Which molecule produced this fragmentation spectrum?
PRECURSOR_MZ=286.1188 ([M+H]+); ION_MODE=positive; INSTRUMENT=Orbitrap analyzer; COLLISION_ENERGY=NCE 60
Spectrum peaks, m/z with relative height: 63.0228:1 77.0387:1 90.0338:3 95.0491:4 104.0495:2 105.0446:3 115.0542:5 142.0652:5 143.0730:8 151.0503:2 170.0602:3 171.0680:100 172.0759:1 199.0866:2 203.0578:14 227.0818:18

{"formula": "C15H15N3O3", "groups": "amide, benzene ring, pyridine", "smiles": "CNC(=O)CNC(=O)c1ccnc(Oc2ccccc2)c1"}
